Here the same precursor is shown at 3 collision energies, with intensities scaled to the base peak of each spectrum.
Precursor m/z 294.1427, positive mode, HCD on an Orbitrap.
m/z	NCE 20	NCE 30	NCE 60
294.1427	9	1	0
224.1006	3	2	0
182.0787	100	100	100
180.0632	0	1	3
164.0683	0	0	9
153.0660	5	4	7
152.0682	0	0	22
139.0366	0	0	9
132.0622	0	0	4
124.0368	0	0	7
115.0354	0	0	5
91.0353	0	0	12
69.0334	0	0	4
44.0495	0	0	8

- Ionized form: [M+H]+
- What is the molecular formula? C12H18F3N3O2
- What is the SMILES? CCCc1nc(CN2CCCC(O)(C(F)(F)F)C2)no1
